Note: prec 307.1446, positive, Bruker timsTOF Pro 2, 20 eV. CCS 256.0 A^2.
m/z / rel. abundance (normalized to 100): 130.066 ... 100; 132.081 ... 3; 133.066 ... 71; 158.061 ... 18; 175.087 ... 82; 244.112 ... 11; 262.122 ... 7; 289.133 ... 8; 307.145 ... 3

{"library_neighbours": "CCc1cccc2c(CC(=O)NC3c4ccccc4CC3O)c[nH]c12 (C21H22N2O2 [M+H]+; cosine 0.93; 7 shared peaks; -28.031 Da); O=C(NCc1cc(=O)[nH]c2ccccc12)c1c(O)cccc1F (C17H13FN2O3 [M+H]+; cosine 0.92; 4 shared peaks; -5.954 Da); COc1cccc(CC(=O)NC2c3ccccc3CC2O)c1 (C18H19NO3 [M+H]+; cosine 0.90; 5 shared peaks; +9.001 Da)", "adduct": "[M+H]+", "formula": "C19H18N2O2", "rdbe": "12", "smiles": "O=C(Cc1c[nH]c2ccccc12)NC1c2ccccc2CC1O"}
